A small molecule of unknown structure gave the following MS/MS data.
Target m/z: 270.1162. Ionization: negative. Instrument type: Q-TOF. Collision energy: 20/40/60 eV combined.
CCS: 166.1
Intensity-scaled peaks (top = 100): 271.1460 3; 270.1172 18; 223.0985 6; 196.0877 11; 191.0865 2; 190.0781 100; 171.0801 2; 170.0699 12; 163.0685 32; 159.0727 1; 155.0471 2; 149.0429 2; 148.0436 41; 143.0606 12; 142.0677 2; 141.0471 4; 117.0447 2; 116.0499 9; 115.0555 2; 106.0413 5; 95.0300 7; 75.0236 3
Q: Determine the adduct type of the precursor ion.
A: [M-H]-
Q: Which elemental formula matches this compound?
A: C14H14FN5
Q: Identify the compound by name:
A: 1-(2-fluorophenyl)-N-[(1H-imidazol-2-yl)methyl]-5-methyl-1H-pyrazol-4-amine
Q: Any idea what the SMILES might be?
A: Cc1c(NCc2ncc[nH]2)cnn1-c1ccccc1F
